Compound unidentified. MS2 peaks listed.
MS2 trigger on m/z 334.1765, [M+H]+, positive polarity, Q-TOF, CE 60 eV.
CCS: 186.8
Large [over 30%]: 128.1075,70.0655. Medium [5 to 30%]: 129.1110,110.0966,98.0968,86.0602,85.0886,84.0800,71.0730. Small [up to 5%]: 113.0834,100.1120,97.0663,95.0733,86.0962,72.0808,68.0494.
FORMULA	C17H23N3O4
GROUPS	methoxy, tertiary amine, benzene ring, morpholine
SMILES	COc1ccc(-c2noc(CN3CC(C)OCC3C)n2)cc1OC
